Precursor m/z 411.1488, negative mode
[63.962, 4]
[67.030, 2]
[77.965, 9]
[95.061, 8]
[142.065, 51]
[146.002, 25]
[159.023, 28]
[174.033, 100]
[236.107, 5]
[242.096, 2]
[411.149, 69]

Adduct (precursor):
[M-H]-
What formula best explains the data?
C21H24N4O3S
Best-matching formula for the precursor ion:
C21H23N4O3S-
Peak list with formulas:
95.061 C5H7N2-, 77.965 NO2S-, 63.962 O2S-
Any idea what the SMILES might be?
CCn1cnc(S(=O)(=O)N2CCC(C(=O)Nc3cccc4ccccc34)CC2)c1
Assigned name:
1-[(1-ETHYL-1H-IMIDAZOL-4-YL)SULFONYL]-N-(NAPHTHALEN-1-YL)PIPERIDINE-4-CARBOXAMIDE
Instrument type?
Orbitrap ID-X
CE:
merged NCE 20/45/60
